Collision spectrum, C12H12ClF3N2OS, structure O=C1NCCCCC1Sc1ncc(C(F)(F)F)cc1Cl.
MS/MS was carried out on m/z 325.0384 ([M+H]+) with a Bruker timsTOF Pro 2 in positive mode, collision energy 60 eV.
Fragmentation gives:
strong, >30%	84.081 [C5H10N+] / 179.983 [C6H2ClF3N+] / 237.971 [C8H4ClF3NS+]
medium, 5-30%	159.977 [C6HClF2N+] / 181.992 / 213.970 [C6H4ClF3NS+] / 217.964 [C8H3ClF2NS+]
Collision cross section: 164.2
